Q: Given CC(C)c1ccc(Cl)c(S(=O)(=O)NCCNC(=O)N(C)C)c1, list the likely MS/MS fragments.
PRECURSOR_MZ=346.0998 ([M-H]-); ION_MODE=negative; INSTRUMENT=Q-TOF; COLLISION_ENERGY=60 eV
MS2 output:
0-5%: [78.973	170.045	232.011]
5-30%: [116.050	117.058	132.082	168.059	180.013	181.021	232.020]
30-100%: [77.965]
